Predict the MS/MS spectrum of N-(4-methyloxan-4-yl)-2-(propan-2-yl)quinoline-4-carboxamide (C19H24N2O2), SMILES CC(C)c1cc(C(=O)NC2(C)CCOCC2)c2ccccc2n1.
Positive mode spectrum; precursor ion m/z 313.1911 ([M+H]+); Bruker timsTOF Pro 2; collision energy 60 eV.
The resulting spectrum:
Big peaks (> 30 %): [199.0870]
Mid-size peaks (5–30 %): [172.0634 / 215.1181 / 156.0807 / 171.0950]
Small peaks (≤ 5 %): [173.0707 / 157.0874 / 128.0497]
CCS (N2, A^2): 183.4
